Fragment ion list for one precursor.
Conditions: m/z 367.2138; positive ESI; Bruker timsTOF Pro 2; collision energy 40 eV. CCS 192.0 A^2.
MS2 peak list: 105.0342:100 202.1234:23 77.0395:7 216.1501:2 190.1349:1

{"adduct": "[M+H]+", "formula": "C21H26N4O2", "smiles": "CC1(C(=O)Nc2cc3n(n2)CCCC3)CCCN(C(=O)c2ccccc2)C1"}
